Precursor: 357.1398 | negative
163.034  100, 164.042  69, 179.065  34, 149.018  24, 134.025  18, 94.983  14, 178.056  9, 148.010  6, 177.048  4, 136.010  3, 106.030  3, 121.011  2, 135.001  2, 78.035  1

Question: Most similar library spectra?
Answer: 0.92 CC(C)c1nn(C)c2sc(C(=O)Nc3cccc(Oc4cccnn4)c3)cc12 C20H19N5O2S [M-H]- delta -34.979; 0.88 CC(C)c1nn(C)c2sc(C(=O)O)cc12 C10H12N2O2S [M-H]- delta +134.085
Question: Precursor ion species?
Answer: [M-H]-
Question: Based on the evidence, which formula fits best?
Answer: C18H22N4O2S
Question: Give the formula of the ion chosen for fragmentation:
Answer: C18H21N4O2S-
Question: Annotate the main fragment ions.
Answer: 179.065 C9H11N2S-; 164.042 C8H8N2S-; 163.034 C8H7N2S-; 149.018 C7H5N2S-; 134.025 C7H4NO2-
Question: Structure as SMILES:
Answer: CC(C)c1nn(C)c2sc(C(=O)Nc3ccc(OCCN)cc3)cc12
Question: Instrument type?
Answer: Bruker timsTOF Pro 2
Question: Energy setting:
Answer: 60 eV
Question: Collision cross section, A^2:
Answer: 202.0
